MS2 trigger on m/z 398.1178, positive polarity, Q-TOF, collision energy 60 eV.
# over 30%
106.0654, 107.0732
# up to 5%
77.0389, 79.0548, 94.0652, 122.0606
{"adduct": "[M+H]+", "formula": "C20H19N3O4S", "smiles": "CN(c1ccccc1)S(=O)(=O)c1cccc(NC(=O)c2cc(C3CC3)on2)c1"}
